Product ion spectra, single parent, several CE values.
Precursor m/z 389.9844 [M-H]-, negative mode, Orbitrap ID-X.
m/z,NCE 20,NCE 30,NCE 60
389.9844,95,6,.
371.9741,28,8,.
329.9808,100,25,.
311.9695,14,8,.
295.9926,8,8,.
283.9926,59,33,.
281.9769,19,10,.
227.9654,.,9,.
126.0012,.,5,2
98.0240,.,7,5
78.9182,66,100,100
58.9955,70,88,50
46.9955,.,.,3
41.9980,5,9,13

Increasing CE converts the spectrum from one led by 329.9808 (C12H13BrNO3S-) to one led by 78.9182 (Br-).
{"fragments": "371.9741 C14H15BrNO2S2-, 329.9808 C12H13BrNO3S-, 311.9695 C12H11BrNO2S-, 283.9926 C11H11BrNO3-, 281.9769 C11H9BrNO3-, 78.9182 Br-, 58.9955 C2H3S-, 41.9980 CNO-", "formula": "C14H18BrNO3S2", "smiles": "COc1ccc(Br)c(C(=O)NCC2(O)CSCCSC2)c1"}
